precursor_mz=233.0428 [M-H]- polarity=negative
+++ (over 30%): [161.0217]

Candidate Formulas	C7H14Cl2F2N2 (-0.6 ppm), C10H9F3O3 (-1.3 ppm), C5H10ClF3N4O (+2.4 ppm); 9 CHNOPSFCl formulas within 5 ppm
Formula	C10H9F3O3
Fragments	161.0217 C7H4F3O-
Groups	carboxylic acid; benzene ring; trifluoromethyl
Smiles	CC(Oc1ccc(C(F)(F)F)cc1)C(=O)O
Instrument	Orbitrap ID-X
Collision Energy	NCE 20
